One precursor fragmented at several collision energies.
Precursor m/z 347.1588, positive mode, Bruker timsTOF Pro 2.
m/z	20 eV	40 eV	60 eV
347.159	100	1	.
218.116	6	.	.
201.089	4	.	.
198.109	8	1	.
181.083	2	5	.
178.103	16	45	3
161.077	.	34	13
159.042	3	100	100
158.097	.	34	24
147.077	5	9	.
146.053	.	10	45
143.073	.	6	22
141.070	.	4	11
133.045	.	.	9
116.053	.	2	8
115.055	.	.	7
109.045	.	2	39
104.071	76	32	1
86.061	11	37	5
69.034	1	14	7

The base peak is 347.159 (C16H22F3N2O3+) when the collision energy is low and 159.042 (C8H6F3+) when it is high.
- Adduct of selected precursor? [M+H]+
- What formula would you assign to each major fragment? 178.103 C11H13FN+; 159.042 C8H6F3+; 104.071 C4H10NO2+; 86.061 C4H8NO+; 69.034 C4H5O+
- What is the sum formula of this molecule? C16H21F3N2O3
- Proposed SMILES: CC(NC(=O)NC1COCC1O)C(C)c1ccccc1C(F)(F)F
- What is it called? 3-(4-hydroxyoxolan-3-yl)-1-{3-[2-(trifluoromethyl)phenyl]butan-2-yl}urea
